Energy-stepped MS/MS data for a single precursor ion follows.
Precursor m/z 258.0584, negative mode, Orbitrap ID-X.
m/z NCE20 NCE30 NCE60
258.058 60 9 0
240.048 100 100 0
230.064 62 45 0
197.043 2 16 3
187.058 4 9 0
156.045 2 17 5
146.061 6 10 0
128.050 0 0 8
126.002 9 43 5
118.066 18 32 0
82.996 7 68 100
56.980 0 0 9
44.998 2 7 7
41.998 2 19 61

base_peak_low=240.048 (C14H10NOS-); base_peak_high=82.996 (C4H3S-)
1. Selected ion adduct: [M-H]-
2. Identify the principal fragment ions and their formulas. 240.048 C14H10NOS-; 230.064 C13H12NOS-; 156.045 C10H6NO-; 126.002 C5H4NOS-; 118.066 C8H8N-; 82.996 C4H3S-; 41.998 CNO-
3. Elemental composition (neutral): C14H13NO2S
4. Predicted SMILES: O=C(NC1c2ccccc2CC1O)c1ccsc1
